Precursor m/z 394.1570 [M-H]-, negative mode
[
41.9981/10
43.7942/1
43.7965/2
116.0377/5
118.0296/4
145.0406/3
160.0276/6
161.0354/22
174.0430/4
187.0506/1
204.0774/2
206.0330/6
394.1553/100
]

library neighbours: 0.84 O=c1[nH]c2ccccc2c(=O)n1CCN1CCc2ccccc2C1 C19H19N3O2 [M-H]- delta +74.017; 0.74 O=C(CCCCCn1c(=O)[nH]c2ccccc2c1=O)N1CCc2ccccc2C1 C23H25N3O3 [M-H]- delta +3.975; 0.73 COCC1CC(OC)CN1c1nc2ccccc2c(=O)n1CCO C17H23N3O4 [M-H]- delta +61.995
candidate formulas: C22H22FN3O3 (-0.6 ppm), C13H24F2N7O3P (-0.9 ppm), C13H25N5O9 (-2.4 ppm), C17H22F5N3O2 (+2.7 ppm); 49 CHNOPSFCl formulas within 5 ppm
formula: C22H22FN3O3
fragments: 161.0354 C8H5N2O2-, 160.0276 C8H4N2O2-, 41.9981 CNO-
diagnostic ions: 41.9981 = cyanate
class: Carbonyl compounds
groups: ketone; tertiary amine; benzene ring; piperidine; pyrimidine; aryl fluoride
smiles: O=C(c1ccc(F)cc1)C1CCN(CCn2c(=O)[nH]c3ccccc3c2=O)CC1
name: Ketanserin
instrument: Orbitrap ID-X
collision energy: stepped or merged NCE 20/60
